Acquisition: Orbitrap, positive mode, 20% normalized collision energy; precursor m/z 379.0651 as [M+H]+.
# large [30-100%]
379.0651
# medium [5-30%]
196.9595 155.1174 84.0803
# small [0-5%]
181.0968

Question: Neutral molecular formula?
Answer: C17H19BrN2O3
Question: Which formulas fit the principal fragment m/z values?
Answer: 196.9595 C8H6BrO+, 155.1174 C8H15N2O+, 84.0803 C5H10N+
Question: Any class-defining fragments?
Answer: 84.0803 = tetrahydropyridinium (piperidine type)
Question: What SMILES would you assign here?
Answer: O=C1CC2(CCN(C(=O)C3COc4ccc(Br)cc43)CC2)CN1
